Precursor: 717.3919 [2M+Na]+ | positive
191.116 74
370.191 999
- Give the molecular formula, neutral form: C19H26FN3O2
- Which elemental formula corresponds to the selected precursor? C38H52F2N6NaO4+
- Which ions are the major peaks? 191.116 C9H16N2NaO+
- Please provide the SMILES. CC(Cc1ccccc1F)NC(=O)N1CCCN(C(=O)C2CC2)CC1
- Instrument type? Bruker timsTOF Pro 2
- Collision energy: 60 eV
- CCS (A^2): 256.7
